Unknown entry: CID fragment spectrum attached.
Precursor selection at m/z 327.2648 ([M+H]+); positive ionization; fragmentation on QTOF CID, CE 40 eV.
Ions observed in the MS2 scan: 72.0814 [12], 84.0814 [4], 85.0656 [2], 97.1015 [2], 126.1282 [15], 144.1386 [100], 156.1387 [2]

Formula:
C18H34N2O3
Proposed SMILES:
CCC1(CO)CCN(C(=O)C(NC(=O)CC(C)C)C(C)C)CC1
